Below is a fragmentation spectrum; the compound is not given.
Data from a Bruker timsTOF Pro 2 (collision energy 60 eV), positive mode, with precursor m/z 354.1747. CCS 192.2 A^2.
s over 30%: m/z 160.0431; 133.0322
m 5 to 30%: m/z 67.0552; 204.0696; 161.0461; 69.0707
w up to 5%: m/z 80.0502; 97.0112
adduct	[M+H]+
formula	C18H27NO4S
groups	amide, benzene ring
smiles	c1ccc(OCCNC(=O)C2CCS(=O)(=O)CC2)cc1C(C)(C)C
